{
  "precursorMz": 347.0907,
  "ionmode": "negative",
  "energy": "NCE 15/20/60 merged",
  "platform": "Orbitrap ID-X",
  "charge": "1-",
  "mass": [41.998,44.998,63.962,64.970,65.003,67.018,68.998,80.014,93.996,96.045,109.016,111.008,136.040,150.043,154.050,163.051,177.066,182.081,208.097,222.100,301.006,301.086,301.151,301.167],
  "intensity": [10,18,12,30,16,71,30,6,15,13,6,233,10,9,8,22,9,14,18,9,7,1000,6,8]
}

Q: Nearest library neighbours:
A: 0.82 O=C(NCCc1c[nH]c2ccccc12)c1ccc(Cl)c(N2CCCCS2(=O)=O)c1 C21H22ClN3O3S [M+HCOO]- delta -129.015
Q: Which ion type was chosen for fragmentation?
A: [M+HCOO]-
Q: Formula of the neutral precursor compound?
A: C12H18N2O5S
Q: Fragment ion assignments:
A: 301.086 C12H17N2O5S-, 68.998 C3HO2-, 67.018 C4H3O-
Q: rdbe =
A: 5
Q: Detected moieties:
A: amide, sulfonamide, morpholine, furan
Q: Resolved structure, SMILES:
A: CCC1COCCN1C(=O)c1coc(S(=O)(=O)NC)c1
